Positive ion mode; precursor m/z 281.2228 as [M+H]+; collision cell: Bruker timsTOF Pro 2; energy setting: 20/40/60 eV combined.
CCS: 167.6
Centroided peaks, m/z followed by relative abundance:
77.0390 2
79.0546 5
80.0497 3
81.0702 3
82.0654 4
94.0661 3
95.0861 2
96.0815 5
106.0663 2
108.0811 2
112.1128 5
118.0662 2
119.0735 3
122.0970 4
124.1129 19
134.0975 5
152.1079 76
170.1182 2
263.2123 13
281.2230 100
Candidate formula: C16H28N2O2
Which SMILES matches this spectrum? CN(CC1(O)CCCC1)C(=O)C1CCN(C2CC2)CC1
